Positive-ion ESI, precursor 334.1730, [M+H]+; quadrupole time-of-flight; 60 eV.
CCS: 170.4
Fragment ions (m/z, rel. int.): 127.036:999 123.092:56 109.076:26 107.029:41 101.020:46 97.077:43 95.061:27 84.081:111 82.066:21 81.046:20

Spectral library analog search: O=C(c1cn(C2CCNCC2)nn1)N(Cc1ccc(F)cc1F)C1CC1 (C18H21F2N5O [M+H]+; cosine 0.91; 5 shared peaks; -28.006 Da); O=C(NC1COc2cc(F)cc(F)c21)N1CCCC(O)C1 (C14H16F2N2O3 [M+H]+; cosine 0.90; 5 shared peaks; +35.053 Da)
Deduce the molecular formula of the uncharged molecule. C18H21F2N3O
functional_groups: amide, benzene ring, piperidine, pyrazole, aryl fluoride
Which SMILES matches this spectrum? CCn1cc(C2CCN(C(=O)Cc3cc(F)ccc3F)CC2)cn1
Which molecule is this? 2-(2,5-difluorophenyl)-1-[4-(1-ethyl-1H-pyrazol-4-yl)piperidin-1-yl]ethan-1-one
